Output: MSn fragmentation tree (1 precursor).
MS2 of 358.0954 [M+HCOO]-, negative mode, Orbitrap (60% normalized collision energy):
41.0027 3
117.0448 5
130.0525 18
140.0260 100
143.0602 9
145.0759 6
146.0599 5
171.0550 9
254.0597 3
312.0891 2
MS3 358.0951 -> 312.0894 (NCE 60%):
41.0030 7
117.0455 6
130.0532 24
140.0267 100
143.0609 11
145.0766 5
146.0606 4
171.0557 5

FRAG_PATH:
C18H17ClN3O3- -(CH2O2)-> C17H15ClN3O-
Q: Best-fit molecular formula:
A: C17H16ClN3O
Q: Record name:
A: 3-(1H-1,3-BENZODIAZOL-5-YL)-N-(3-CHLORO-4-METHYLPHENYL)PROPANAMIDE
Q: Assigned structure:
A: Cc1ccc(NC(=O)CCc2ccc3nc[nH]c3c2)cc1Cl
